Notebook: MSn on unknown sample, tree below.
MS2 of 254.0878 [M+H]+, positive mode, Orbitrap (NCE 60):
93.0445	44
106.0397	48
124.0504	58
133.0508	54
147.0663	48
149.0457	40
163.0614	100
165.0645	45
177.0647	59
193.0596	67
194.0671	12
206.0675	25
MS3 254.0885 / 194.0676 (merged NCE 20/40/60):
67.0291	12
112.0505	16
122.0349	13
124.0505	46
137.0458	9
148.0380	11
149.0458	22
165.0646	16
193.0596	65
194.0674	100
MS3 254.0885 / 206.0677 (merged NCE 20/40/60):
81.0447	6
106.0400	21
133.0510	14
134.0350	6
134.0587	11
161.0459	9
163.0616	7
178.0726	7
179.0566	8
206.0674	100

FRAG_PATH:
C9H12N5O4+, minus C2H4O2 gives C7H8N5O2+
C9H12N5O4+, minus CH4O2 gives C8H8N5O2+
{"formula": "C9H11N5O4", "smiles": "Nc1nc(=O)c2nc(C(O)C(O)CO)cnc2[nH]1", "name": "neopterin"}
